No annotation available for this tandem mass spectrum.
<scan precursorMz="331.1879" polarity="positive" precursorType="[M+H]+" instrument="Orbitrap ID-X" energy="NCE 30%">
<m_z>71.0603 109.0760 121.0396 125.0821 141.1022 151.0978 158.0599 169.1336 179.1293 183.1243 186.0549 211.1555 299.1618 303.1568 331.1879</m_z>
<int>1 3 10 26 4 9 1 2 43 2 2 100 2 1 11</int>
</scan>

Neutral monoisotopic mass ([M+H]+): 331.1879 - 1.0073 = 330.1806 Da
A 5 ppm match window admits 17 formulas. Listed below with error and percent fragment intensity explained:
C8H24ClFN10O -0.3 ppm, 72%
C16H22N6O2 +0.6 ppm, 100%
C13H23FN6O3 -2.9 ppm, 99%
C14H27N4O3P -4.4 ppm, 97%
C15H27ClN4O2 -4.9 ppm, 92%
C16H22N6O2 accounts for the largest share of fragment intensity and is selected (+0.6 ppm, RDBE 9).
Diagnostic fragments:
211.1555 C10H19N4O+, loss of C6H4N2O
179.1293 C9H15N4+, loss of C7H8N2O2
151.0978 C7H11N4+, loss of C9H12N2O2
125.0821 C5H9N4+, loss of C11H14N2O2
121.0396 C6H5N2O+, loss of C10H18N4O
Fragment-to-structure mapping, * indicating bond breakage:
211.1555 *c1nnc(N2CCC(OC)CC2)n1CC
179.1293 *c1nnc(N2CCC(*)CC2)n1CC
121.0396 *C(=O)Nc1ccccn1
Conclusion: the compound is CCn1c(C(=O)Nc2ccccn2)nnc1N1CCC(OC)CC1, formula C16H22N6O2.
